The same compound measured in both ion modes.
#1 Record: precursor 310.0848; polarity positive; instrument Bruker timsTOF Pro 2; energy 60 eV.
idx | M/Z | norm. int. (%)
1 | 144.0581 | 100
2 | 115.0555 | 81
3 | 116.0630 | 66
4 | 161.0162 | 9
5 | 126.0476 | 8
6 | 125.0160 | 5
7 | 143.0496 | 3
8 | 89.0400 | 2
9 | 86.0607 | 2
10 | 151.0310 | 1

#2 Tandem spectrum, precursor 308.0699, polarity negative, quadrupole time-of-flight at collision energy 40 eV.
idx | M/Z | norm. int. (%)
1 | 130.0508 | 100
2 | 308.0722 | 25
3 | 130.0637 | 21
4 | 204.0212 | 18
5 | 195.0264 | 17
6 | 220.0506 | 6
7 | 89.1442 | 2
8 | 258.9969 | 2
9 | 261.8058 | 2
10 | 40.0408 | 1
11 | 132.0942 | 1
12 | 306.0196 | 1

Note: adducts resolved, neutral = 309.0775 from 310.0848 as [M+H]+, 309.0772 from 308.0699 as [M-H]-.
Q: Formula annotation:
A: C15H16ClNO4
Q: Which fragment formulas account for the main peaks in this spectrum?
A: from the [M+H]+ precursor, 161.0162 C10H6Cl+; 126.0476 C10H6+; 125.0160 C7H6Cl+; 116.0630 C9H8+; 115.0555 C9H7+
Q: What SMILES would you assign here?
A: O=C(O)C1CN(C(=O)C2CC2c2ccccc2Cl)CCO1
